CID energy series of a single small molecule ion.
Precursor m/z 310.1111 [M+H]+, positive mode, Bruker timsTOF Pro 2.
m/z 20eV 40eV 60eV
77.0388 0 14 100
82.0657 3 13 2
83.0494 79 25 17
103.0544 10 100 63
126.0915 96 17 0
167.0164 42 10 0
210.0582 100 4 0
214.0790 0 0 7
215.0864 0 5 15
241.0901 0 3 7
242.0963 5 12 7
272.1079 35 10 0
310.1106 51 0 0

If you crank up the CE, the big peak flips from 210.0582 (C10H12NO2S+) to 77.0388 (C6H5+).
Peak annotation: 210.0582 C10H12NO2S+, 167.0164 C8H7O2S+, 126.0915 C7H12NO+, 103.0544 C8H7+, 83.0494 C5H7O+, 82.0657 C5H8N+, 77.0388 C6H5+. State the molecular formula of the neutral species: C15H19NO4S. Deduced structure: O1CCN(S(=O)(=O)c2ccc(C=C)cc2)C2(CCOC2)C1.
